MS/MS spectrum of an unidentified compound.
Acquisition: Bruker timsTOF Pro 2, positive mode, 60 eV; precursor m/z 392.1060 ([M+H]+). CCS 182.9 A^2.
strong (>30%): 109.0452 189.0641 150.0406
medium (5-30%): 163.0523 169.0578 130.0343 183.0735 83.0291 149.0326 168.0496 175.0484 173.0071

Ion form [M+H]+; neutral M computed as 392.1060 - 1.0073 = 391.0987.
10 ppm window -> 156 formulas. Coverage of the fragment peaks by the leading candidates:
C19H19F2N3S2 -0.3 ppm, 100%
C14H11F6N7 +1.8 ppm, 100%
C16H17F4N3O2S +2.5 ppm, 100%
C16H17F4N3O2S and C14H11F6N7 tie on the fragments. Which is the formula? C16H17F4N3O2S (+2.5 ppm, RDBE 8).
Diagnostic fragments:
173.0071 C7H6FO2S+, loss of C9H12F3N3
149.0326 C5H4F3N2+, loss of C11H14FNO2S
109.0452 C7H6F+, loss of C9H12F3N3O2S; fluorobenzyl
Putative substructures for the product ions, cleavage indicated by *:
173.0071 *S(=O)(=O)c1ccc(C)c(F)c1
109.0452 *c1ccc(C)c(F)c1
Our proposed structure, Cc1ccc(S(=O)(=O)NCC2CCc3nc(C(F)(F)F)cn3C2)cc1F, matches the formula C16H17F4N3O2S.
